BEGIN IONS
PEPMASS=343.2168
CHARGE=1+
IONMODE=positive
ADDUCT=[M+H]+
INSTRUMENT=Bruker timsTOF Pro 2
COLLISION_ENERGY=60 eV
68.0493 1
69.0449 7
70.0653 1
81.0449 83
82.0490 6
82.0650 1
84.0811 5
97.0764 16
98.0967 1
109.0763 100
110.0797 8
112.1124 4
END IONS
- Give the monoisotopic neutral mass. 342.2089
- Identify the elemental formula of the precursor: C16H31N4O2S+
- Give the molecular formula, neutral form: C16H30N4O2S
- Exam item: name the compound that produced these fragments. 3-ethyl-N-[(1-ethyl-1H-imidazol-2-yl)methyl]-1-(propane-2-sulfonyl)piperidin-4-amine
- Connectivity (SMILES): CCC1CN(S(=O)(=O)C(C)C)CCC1NCc1nccn1CC
